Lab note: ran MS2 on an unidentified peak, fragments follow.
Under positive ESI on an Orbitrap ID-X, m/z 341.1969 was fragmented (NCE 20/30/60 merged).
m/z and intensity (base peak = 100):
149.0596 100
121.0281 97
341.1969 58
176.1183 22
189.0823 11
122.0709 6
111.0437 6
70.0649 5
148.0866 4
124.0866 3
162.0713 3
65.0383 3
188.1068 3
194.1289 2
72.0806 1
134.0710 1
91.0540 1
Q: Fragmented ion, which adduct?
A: [M+H]+
Q: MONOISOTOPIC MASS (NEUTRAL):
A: 340.1899
Q: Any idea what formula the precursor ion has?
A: C19H25N4O2+
Q: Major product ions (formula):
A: 176.1183 C10H14N3+; 149.0596 C9H9O2+; 122.0709 C6H8N3+; 121.0281 C7H5O2+; 70.0649 C4H8N+
Q: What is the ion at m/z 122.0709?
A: C6H8N3+
Q: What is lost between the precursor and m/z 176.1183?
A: C9H11NO2
Q: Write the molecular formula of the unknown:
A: C19H24N4O2
Q: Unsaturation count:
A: 10
Q: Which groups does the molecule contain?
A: amide; aniline nitrogen; benzene ring; piperidine
Q: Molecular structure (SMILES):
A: CCOc1ccc(C(=O)NC2CCCN(c3ccc(C)nn3)C2)cc1
